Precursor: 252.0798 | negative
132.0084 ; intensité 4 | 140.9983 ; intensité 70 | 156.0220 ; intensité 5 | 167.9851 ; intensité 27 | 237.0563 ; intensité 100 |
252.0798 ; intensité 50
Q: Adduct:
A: [M-H]-
Q: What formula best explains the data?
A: C13H16ClNO2
Q: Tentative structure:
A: COc1ccc(NC(=O)C2CC2(C)C)cc1Cl
Q: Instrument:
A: Orbitrap ID-X
Q: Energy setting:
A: merged NCE 20/30/60
